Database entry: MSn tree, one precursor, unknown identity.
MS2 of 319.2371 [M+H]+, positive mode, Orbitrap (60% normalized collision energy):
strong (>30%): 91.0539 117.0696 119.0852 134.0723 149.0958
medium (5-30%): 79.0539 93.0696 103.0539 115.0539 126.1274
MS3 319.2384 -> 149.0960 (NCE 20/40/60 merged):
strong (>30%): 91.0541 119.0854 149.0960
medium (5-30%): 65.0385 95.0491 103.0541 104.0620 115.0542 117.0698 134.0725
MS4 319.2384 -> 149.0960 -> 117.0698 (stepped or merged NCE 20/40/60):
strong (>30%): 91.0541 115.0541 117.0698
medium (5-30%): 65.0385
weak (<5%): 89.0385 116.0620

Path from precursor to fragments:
C19H31N2O2+ -(C9H18N2O)-> C10H13O+ -(CH4O)-> C9H9+
{"formula": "C19H30N2O2", "smiles": "COc1ccc(C)cc1C(C)NC(=O)C(N)CC1CCCCC1"}
